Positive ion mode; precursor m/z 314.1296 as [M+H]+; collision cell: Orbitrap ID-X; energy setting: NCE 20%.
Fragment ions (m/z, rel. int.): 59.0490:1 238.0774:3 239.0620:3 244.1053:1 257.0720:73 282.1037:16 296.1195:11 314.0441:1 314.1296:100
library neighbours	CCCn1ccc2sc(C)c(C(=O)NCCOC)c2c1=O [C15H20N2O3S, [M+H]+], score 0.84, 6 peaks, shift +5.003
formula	C17H16FN3O2
groups	amide; methoxy; benzene ring; pyridine; imidazole; aryl fluoride
smiles	c1(-c2ccc(F)cc2)c(C(=O)NCCOC)nc2ccccn12
